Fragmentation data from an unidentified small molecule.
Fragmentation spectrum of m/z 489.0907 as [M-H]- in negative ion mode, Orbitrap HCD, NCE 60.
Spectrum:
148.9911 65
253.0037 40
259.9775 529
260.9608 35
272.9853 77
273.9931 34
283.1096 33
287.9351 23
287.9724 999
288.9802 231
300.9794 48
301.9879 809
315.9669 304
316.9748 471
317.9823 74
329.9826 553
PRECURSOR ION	C23H20Cl2FN4O3-
FRAGMENTS	301.9879 C14H6Cl2N3O-, 283.1096 C16H15N2O3-
FORMULA	C23H21Cl2FN4O3
SMILES	c1(Cl)c(Cl)ccc(Nc2ncnc3cc(OC)c(OC4CCN(C(=O)C=C)CC4)cc23)c1F
NAME	Poziotinib
